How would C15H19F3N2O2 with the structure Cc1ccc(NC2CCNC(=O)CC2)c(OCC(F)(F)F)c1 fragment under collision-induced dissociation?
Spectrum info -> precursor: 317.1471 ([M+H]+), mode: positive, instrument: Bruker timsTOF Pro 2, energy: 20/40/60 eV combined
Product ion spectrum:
- small, up to 5%: 106.066
- medium, 5 to 30%: 112.077, 123.069, 134.061, 161.084, 162.092, 206.080, 244.095, 272.090, 288.121, 300.121
- large, over 30%: 317.148
CCS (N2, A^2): 168.8
